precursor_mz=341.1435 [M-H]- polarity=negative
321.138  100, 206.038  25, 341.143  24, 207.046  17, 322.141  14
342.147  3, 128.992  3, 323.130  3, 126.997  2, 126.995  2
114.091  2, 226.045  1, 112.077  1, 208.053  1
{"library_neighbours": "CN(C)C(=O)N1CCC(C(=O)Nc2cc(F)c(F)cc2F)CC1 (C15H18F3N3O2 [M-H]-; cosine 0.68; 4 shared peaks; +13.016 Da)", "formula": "C17H24ClFN2O2", "fragments": "321.138 C17H22ClN2O2-, 206.038 C11H9ClNO-", "smiles": "CC(C)C(NC(=O)N1CCCC(CO)C1)c1ccc(Cl)cc1F", "instrument": "Bruker timsTOF Pro 2", "collision_energy": "20 eV", "ccs": "180.0"}
